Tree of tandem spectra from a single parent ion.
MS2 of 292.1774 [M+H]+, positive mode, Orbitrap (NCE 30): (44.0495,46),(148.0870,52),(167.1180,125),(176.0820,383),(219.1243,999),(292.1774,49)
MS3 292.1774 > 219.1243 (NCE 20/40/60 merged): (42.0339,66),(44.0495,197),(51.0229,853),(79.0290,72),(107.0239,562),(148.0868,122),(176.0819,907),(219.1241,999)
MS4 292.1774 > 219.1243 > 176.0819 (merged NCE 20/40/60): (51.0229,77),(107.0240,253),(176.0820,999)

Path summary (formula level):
C14H22N5O2+ -(C3H7NO)-> C11H15N4O+ -(C2H5N)-> C9H10N3O+
Q: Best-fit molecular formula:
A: C14H21N5O2
Q: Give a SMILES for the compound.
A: CN(C)C(=O)CN1CCC(NC(=O)c2ccnnc2)CC1
